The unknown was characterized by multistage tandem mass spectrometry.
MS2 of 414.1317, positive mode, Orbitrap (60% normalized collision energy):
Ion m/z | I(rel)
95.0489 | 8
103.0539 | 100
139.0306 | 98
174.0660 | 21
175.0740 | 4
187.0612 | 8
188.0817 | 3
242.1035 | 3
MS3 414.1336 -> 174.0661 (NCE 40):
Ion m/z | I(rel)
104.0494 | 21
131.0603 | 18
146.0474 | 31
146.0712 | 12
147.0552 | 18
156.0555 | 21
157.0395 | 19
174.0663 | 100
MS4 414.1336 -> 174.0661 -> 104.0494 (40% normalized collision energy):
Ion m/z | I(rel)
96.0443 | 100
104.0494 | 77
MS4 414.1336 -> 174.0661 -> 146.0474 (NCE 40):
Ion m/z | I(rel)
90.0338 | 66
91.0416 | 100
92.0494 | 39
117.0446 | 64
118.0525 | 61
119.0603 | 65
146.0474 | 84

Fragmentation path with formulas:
C20H21ClN5O3+ -(C11H13ClN2O2)-> C9H8N3O+ -(C2H2N2O)-> C7H6N+
C20H21ClN5O3+ -(C11H13ClN2O2)-> C9H8N3O+ -(CH2N)-> C8H6N2O+
Question: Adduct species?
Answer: [M+H]+
Question: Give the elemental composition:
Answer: C20H20ClN5O3
Question: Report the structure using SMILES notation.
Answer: CC(c1ccccc1Cl)N1CCN(c2cc3nc[nH]c(=O)c3cc2[N+](=O)[O-])CC1
